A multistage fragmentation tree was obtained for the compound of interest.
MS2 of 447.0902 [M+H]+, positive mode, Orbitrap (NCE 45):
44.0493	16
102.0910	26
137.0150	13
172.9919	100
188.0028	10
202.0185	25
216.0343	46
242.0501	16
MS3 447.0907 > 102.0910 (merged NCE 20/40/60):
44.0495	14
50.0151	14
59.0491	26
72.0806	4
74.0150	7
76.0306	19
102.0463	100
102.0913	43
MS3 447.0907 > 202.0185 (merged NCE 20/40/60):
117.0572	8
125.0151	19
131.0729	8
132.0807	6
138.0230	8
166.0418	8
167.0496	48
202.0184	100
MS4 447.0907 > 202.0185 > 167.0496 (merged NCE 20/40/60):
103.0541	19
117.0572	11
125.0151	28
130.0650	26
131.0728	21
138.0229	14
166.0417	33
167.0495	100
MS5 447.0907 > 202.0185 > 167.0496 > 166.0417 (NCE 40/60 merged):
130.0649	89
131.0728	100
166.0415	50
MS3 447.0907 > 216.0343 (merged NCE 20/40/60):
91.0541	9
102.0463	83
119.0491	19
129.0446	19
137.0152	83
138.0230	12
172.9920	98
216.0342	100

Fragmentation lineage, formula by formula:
C19H25Cl2N2O4S+ -(C14H13Cl2NO3S)-> C5H12NO+
C19H25Cl2N2O4S+ -(C10H15NO4S)-> C9H10Cl2N+ -(Cl)-> C9H10ClN+ -(H)-> C9H9ClN+
C19H25Cl2N2O4S+ -(C9H13NO4S)-> C10H12Cl2N+
Elemental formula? C19H24Cl2N2O4S
Compound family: Sulfanilides
Structure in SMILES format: CN(CCc1ccc(Cl)c(Cl)c1)CC(O)COc1ccc(NS(C)(=O)=O)cc1
